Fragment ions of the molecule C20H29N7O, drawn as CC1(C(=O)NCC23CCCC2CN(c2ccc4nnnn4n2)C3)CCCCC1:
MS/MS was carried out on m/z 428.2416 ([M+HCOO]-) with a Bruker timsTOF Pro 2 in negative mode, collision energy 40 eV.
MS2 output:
m/z 91.030, 19 | 140.108, 20 C8H14NO- | 173.109, 8 C11H13N2- | 202.111, 8 | 299.213, 18 | 326.225, 2 | 354.232, 2 | 382.235, 100 C20H28N7O-
